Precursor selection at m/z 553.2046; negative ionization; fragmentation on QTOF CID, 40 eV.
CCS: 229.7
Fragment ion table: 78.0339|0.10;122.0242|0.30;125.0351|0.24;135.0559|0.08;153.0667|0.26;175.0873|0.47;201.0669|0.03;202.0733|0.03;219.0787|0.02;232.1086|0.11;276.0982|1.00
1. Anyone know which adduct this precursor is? [2M-H]-
2. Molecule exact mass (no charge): 277.1063
3. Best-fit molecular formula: C13H15N3O4
4. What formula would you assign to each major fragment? 276.0982 C13H14N3O4-; 175.0873 C10H11N2O-; 122.0242 C6H4NO2-
5. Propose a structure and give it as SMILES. CNC(=O)C1CCCN1C(=O)c1ccc(C(=O)O)nc1
6. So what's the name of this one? 5-[2-(methylcarbamoyl)pyrrolidine-1-carbonyl]pyridine-2-carboxylic acid
